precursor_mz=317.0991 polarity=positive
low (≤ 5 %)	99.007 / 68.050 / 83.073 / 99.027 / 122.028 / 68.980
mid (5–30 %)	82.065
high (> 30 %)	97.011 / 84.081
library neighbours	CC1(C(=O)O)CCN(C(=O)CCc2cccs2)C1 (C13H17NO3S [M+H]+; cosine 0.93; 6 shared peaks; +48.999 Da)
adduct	[M+H]+
formula	C13H20N2O3S2
fragments	97.011 C5H5S+; 84.081 C5H10N+; 82.065 C5H8N+; 68.050 C4H6N+
smiles	CCS(=O)(=O)N1CCC(NC(=O)Cc2cccs2)CC1
instrument	Bruker timsTOF Pro 2
collision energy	60 eV
ccs	167.3
